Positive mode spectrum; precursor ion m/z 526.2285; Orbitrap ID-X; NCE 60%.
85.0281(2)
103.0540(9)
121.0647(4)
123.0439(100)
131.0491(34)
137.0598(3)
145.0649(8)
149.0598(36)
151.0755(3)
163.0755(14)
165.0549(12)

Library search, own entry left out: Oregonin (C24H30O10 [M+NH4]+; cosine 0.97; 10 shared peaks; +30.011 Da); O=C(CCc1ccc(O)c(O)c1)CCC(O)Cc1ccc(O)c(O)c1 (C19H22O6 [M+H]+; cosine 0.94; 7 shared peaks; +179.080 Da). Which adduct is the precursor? [M+NH4]+. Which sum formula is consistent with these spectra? C25H32O11. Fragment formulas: 165.0549 C9H9O3+; 163.0755 C10H11O2+; 149.0598 C9H9O2+; 131.0491 C9H7O+; 123.0439 C7H7O2+. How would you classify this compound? Diarylheptanoids / Linear diarylheptanoids. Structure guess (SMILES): O=C(CCc1ccc(O)c(O)c1)CC(CCc1ccc(O)c(O)c1)OC1OC(CO)C(O)C(O)C1O. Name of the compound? Hirsutanonol5-O-glucoside. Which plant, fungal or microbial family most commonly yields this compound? Betulaceae.
